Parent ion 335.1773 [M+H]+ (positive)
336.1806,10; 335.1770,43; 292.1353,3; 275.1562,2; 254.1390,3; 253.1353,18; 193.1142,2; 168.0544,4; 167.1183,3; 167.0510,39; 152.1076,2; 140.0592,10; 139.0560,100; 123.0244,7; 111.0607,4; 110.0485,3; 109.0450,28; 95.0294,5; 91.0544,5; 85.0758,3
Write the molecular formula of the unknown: C18H23FN2O3. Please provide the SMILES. COC(=O)C(c1ccc(F)cc1)N1CCN(C(=O)C2CCC2)CC1. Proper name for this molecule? methyl 2-(4-cyclobutanecarbonylpiperazin-1-yl)-2-(4-fluorophenyl)acetate. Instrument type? Bruker timsTOF Pro 2. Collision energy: stepped 20/40/60 eV. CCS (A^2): 182.8.
